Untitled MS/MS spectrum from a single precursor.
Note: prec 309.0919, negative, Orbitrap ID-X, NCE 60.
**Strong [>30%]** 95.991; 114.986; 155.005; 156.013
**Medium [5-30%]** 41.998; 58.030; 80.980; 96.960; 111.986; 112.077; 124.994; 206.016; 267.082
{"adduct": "[M-H]-", "formula": "C14H18N2O4S", "smiles": "c1sc(NC(=O)C2(C)CCN(C(C)=O)C2)cc1C(=O)OC"}
